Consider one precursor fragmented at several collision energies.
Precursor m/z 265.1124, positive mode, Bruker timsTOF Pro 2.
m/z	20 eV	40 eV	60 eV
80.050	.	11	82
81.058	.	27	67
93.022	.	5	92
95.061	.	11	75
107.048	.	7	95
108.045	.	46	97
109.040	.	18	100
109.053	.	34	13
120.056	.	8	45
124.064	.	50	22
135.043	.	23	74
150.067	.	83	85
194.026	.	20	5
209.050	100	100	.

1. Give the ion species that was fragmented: [M+H]+
2. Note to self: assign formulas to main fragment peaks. 209.050 C8H9N4OS+; 194.026 C7H6N4OS+; 108.045 C6H6NO+; 81.058 C5H7N+; 80.050 C5H6N+
3. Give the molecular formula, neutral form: C12H16N4OS
4. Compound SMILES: CCC(C)Sc1nncn1-c1ccc(OC)nc1
